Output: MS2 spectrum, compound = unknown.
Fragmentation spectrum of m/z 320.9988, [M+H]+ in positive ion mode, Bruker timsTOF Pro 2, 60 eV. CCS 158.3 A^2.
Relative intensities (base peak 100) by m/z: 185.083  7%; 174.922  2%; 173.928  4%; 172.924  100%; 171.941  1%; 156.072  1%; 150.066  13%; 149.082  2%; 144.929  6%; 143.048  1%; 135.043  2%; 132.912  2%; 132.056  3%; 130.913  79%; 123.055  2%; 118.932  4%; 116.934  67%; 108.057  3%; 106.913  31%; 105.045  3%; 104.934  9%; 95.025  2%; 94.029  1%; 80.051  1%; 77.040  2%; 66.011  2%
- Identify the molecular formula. C12H9BrN4O2
- Canonical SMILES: Cn1[nH]cc2c(=NC(=O)c3ccoc3Br)ccnc1-2
